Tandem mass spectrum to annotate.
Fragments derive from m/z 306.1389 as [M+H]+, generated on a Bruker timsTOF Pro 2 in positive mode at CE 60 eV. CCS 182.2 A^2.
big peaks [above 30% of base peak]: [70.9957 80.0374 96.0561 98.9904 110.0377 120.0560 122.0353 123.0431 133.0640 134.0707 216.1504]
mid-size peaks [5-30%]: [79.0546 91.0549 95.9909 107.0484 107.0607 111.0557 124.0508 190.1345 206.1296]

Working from [M+H]+: M = 306.1389 - 1.0073 = 305.1316 Da.
With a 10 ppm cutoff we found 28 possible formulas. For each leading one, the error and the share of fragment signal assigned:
C11H20FN5O2S -1.8 ppm, 100%
C14H19N5OS +1.9 ppm, 100%
C12H24N3O2PS -3.5 ppm, 100%
C16H20ClN3O +7.0 ppm, 84%
C15H20N3O2P +7.6 ppm, 84%
Result: C14H19N5OS (+1.9 ppm, RDBE 8). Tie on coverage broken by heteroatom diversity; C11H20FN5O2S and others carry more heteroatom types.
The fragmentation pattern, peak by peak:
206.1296 C11H16N3O+, loss of C3H4N2S
190.1345 C11H16N3+, loss of C3H4N2OS
123.0431 C5H5N3O+, loss of C9H15N2S
122.0353 C5H4N3O+, loss of C9H16N2S
120.0560 C6H6N3+, loss of C8H14N2OS
96.0561 C4H6N3+, loss of C10H14N2OS
80.0374 C4H4N2+, loss of C10H16N3OS
Everything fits N-[3-(cyclohexylmethyl)-1H-pyrazol-5-yl]-4-methyl-1,2,3-thiadiazole-5-carboxamide, C14H19N5OS, SMILES Cc1nnsc1C(=O)Nc1cc(CC2CCCCC2)n[nH]1.
